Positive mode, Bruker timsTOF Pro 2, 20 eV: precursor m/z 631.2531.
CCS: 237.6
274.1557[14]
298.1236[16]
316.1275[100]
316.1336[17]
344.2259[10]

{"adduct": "[2M+H]+", "formula": "C16H17N3O4"}
